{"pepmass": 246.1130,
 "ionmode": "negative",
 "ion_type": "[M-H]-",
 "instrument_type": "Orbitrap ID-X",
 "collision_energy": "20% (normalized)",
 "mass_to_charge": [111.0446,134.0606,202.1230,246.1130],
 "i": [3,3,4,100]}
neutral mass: 247.1208
formula: C14H17NO3
neutral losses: CO2 (carbon dioxide) to 202.1230
groups: carboxylic acid, amide, benzene ring
smiles: Cc1cccc(C(=O)NC2CCC(C(=O)O)C2)c1
